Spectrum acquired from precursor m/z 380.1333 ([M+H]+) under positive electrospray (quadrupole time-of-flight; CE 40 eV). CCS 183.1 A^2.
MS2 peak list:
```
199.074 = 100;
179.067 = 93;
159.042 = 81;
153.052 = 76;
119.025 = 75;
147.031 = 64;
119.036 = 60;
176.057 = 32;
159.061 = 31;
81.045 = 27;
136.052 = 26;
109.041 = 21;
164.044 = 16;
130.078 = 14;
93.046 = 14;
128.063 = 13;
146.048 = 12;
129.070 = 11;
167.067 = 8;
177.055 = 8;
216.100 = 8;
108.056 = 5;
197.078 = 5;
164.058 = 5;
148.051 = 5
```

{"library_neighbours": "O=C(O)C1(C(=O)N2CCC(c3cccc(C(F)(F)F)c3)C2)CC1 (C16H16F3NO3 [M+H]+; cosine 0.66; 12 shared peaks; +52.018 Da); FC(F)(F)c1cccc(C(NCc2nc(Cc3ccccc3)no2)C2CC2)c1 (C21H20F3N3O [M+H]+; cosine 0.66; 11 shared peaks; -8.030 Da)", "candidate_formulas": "C17H16F3N5O2 (+1.1 ppm), C15H21N7OS2 (+3.0 ppm), C10H21F4N7S2 (+6.4 ppm), C14H20F3N5O2S (-7.8 ppm); 111 CHNOPSFCl formulas within 10 ppm", "formula": "C17H16F3N5O2", "fragments": "199.074 C11H10F3+, 176.057 C7H6N5O+, 159.042 C8H6F3+", "smiles": "O=C(NCC(CO)Cc1ccc(C(F)(F)F)cc1)c1ccc2[nH]nnc2n1"}
